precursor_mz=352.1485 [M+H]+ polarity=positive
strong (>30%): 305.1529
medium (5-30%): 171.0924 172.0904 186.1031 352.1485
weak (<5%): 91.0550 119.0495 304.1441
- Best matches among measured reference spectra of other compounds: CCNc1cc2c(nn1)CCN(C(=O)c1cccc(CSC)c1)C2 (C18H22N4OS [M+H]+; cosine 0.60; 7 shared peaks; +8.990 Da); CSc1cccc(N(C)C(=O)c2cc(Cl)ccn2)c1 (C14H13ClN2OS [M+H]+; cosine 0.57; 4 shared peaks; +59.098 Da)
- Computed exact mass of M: 351.1405
- Which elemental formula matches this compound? C20H21N3OS
- Exercise: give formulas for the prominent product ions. 305.1529 C19H19N3O+; 186.1031 C11H12N3+; 171.0924 C11H11N2+
- Functional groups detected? amide, thioether, benzene ring, imidazole
- Assigned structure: CSCc1ccc(C(=O)NC(C)c2ccc(-n3ccnc3)cc2)cc1
- Which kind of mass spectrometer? Bruker timsTOF Pro 2
- CE: 40 eV
- CCS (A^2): 204.5
